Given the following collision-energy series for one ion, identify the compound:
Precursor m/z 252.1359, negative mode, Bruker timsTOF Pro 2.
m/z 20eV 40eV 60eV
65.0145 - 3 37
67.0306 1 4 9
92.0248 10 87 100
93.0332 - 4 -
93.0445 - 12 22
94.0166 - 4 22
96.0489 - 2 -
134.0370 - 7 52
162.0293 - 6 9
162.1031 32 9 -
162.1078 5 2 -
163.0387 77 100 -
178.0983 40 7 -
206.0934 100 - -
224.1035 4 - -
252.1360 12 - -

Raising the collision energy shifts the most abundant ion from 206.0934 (C10H12N3O2-) to 92.0248 (C4H2N3-).
Q: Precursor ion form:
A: [M-H]-
Q: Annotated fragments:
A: 206.0934 C10H12N3O2-; 178.0983 C9H12N3O-; 162.1031 C9H12N3-; 134.0370 C6H4N3O-; 94.0166 C4H2N2O-; 92.0248 C4H2N3-; 65.0145 C3HN2-
Q: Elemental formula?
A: C12H19N3O3
Q: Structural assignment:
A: CCOC(=O)C(C)(NC(=O)c1cc[nH]n1)C(C)C
